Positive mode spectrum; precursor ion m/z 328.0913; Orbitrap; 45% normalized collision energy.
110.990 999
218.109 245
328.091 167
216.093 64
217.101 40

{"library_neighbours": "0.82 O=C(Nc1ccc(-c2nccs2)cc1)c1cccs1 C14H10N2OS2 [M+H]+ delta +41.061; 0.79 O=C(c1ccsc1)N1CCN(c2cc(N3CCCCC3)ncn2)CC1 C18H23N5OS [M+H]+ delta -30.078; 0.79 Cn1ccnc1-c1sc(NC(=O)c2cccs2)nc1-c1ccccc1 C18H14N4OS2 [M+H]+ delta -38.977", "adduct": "[M+H]+", "formula": "C17H14FN3OS", "precursor_ion": "C17H15FN3OS+", "fragments": "218.109 C12H13FN3+, 216.093 C12H11FN3+, 110.990 C5H3OS+", "name": "2-(2-FLUOROPHENYL)-8-(THIOPHENE-3-CARBONYL)-5H,6H,7H,8H-IMIDAZO[1,2-A]PYRIMIDINE", "smiles": "O=C(c1ccsc1)N1CCCn2cc(-c3ccccc3F)nc21"}
